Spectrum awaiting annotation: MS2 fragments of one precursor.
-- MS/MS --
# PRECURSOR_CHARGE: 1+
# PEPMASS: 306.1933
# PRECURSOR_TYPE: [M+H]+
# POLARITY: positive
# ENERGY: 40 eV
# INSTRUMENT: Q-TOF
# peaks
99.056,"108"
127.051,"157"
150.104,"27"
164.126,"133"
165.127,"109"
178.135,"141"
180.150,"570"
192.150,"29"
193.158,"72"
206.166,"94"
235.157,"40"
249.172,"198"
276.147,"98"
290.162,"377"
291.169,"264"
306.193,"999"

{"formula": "C15H23N5O2", "smiles": "CC(C)c1cc(NCCN2C(=O)CNC2=O)nc(C(C)C)n1", "name": "3-(2-{[2,6-bis(propan-2-yl)pyrimidin-4-yl]amino}ethyl)imidazolidine-2,4-dione"}
